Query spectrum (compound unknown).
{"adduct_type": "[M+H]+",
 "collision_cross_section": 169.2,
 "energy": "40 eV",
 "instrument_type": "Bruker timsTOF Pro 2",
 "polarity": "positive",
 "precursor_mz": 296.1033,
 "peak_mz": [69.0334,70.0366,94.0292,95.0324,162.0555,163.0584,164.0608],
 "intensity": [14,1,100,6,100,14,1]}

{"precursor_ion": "C16H14N3O3+", "formula": "C16H13N3O3", "rdbe": "12", "groups": "nitrile; pyridine; furan", "smiles": "Cc1ccn(Cc2nc(-c3ccco3)oc2C)c(=O)c1C#N"}
